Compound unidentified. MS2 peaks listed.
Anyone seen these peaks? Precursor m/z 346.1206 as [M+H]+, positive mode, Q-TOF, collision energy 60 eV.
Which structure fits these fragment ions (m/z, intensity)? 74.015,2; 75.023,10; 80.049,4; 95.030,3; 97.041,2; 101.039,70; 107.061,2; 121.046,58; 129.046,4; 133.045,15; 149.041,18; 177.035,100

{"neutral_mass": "345.1125", "precursor_ion": "C17H17FN3O4+", "fragments": "177.035 C10H6FO2+, 149.041 C9H6FO+, 133.045 C9H6F+, 121.046 C8H6F+", "formula": "C17H16FN3O4", "rdbe": "11", "groups": "amide, benzene ring, furan, pyrazole, aryl fluoride", "smiles": "Cc1c(C(=O)NC2COCC2Oc2cn[nH]c2)oc2ccc(F)cc12"}
